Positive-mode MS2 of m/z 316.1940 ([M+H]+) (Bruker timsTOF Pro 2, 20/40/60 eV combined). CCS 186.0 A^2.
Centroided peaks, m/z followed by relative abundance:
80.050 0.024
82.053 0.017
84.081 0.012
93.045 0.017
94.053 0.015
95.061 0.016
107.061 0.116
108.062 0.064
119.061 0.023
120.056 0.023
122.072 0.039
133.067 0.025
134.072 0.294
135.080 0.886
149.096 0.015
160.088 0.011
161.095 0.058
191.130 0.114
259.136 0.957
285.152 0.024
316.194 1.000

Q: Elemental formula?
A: C17H22FN5
Q: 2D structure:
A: Cc1ccc(F)c(NCc2cnc(N3CCN(C)CC3)nc2)c1
